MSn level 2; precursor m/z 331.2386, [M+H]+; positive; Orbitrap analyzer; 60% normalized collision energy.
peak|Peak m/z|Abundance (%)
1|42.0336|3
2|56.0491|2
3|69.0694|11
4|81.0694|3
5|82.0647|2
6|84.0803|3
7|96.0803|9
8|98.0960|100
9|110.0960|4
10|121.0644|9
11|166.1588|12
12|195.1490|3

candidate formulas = C13H30N8S (-0.3 ppm), C20H30N2O2 (+1.8 ppm), C18H35O3P (-3.2 ppm), C15H31ClN6 (+4.4 ppm); 7 CHNOPSFCl formulas within 5 ppm
formula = C20H30N2O2
smiles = c1c(C)cccc1OCC(=O)NCC1CCN(C2CCCC2)CC1
